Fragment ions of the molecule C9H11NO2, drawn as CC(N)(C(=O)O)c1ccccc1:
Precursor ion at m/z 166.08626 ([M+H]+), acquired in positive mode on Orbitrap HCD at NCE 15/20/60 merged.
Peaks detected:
High (> 30 %): 149.05932 [C9H9O2+]; 103.05387 [C8H7+]. Mid (5–30 %): 95.04880; 43.01769 [C2H3O+]; 121.06447 [C8H9O+]; 131.04881 [C9H7O+]; 77.03828 [C6H5+]. Low (≤ 5 %): 79.05387 [C6H7+]; 166.08598 [C9H12NO2+].
